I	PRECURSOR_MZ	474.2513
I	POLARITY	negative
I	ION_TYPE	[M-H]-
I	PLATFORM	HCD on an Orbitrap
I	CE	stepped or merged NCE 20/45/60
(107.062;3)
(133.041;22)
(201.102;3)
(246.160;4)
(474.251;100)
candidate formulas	C27H33N5O3 (+0.5 ppm), C21H40F3NO5S (+1.4 ppm), C22H33F4N5O2 (+3.2 ppm), C15H37N7O10 (-3.4 ppm); 62 CHNOPSFCl formulas within 5 ppm
formula	C27H33N5O3
fragments	246.160 C14H20N3O-, 133.041 C7H5N2O-, 107.062 C6H7N2-
smiles	c1(NC(=O)C2CCN(c3nc4ccccc4o3)CC2)cccc(NC(=O)CN2CCCCCC2)c1
